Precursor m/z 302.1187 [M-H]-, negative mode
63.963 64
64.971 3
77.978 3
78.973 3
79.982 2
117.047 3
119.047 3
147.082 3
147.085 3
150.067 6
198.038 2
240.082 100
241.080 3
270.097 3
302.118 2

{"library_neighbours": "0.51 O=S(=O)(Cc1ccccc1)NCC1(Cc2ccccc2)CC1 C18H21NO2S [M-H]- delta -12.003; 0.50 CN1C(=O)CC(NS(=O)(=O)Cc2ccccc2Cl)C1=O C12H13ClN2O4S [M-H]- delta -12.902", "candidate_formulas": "C20H17NO2 (+0.2 ppm), C12H21N3O4S (+2.3 ppm), C14H23Cl2N3 (-3.1 ppm), C11H23ClFNO5 (+3.6 ppm), C16H13N7 (+9.0 ppm); 38 CHNOPSFCl formulas within 10 ppm", "formula": "C12H21N3O4S", "smiles": "O=S(=O)(CCOC)NC1CCCOC1c1cnn(C)c1", "instrument": "Bruker timsTOF Pro 2", "collision_energy": "40 eV", "ccs": "170.6"}
